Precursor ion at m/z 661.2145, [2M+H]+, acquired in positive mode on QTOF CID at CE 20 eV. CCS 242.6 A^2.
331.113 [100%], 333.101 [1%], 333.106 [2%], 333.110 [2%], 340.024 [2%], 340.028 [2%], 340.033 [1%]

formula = C17H18N2O3S
precursor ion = C34H37N4O6S2+
rdbe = 10
